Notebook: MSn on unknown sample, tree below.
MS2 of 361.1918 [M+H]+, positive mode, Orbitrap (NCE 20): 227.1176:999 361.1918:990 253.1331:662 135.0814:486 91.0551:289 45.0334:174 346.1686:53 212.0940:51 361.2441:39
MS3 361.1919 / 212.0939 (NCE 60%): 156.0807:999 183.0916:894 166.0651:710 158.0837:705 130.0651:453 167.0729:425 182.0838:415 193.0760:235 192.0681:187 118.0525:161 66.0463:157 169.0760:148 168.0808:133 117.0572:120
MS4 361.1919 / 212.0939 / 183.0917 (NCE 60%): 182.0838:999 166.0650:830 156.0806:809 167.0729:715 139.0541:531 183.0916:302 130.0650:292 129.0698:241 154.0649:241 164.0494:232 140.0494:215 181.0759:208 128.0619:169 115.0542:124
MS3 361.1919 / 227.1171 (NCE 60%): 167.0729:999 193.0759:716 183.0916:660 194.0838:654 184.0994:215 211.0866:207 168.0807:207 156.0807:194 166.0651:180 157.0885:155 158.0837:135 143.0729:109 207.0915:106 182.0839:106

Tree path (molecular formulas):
C20H26FN2O3+, minus C7H14FO2 gives C13H12N2O+, minus CHO gives C12H11N2+
C20H26FN2O3+, minus C6H11FO2 gives C14H15N2O+
1. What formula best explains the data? C20H25FN2O3
2. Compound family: Benzenoids > Benzene and substituted derivatives > Styrenes
3. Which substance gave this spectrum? Flobetapir
4. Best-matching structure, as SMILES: CNc1ccc(C=Cc2ccc(OCCOCCOCCF)nc2)cc1
